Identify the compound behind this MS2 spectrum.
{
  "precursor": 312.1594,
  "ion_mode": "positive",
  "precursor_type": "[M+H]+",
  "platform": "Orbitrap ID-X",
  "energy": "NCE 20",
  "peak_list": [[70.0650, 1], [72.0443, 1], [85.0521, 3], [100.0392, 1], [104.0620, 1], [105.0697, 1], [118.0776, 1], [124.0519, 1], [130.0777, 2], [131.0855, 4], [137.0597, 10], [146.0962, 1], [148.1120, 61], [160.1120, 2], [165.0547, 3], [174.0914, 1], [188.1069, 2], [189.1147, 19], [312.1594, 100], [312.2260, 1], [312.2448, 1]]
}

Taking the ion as [M+H]+, the neutral mass is 312.1594 - 1.0073 = 311.1521 Da.
For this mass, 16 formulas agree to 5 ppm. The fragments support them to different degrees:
C19H21NO3 -0.1 ppm, 100%
C13H22N5O2P +3.3 ppm, 97%
C16H22FNO4 -3.7 ppm, 100%
Coverage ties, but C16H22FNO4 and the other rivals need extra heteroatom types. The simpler C19H21NO3 is right (-0.1 ppm; RDBE 10).
Explained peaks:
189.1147 C12H15NO+, loss of C7H7O2
165.0547 C9H9O3+, loss of C10H13N
148.1120 C10H14N+, loss of C9H8O3
137.0597 C8H9O2+, loss of C11H13NO
131.0855 C10H11+, loss of C9H11NO3
The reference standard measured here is 2-(4-methoxyphenoxy)-1-(3-phenylpyrrolidin-1-yl)ethanone, C19H21NO3, C1C(c2ccccc2)CCN1C(=O)COc1ccc(OC)cc1.
Stereochemistry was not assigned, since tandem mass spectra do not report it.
